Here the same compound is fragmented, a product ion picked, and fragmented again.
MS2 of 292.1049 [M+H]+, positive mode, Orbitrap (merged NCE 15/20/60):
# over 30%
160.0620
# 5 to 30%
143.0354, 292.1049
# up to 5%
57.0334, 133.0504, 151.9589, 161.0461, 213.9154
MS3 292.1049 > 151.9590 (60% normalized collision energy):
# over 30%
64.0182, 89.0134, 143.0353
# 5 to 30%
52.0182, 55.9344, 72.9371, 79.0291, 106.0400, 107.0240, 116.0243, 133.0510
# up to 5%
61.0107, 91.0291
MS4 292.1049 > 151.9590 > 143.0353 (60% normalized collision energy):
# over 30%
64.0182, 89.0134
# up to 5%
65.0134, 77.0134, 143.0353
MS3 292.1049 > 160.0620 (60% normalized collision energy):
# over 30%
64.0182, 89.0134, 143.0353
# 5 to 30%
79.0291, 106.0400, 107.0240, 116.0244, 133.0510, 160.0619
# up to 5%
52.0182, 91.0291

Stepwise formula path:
C12H14N5O4+ -(C5H8O4)-> C7H6N5+
- Formula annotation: C12H13N5O4
- What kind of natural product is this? Carbohydrates > Nucleosides > Purine nucleos(t)ides
- In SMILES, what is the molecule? C(O)C1OC(n2cc(C#N)c3c(N)ncnc32)C(O)C1O
- Chemical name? Toyocamycin
- Documented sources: Streptomyces diastatochromogenes, Streptomyces toyocaensis, Streptomyces sparsogenes, Streptomyces rimosus
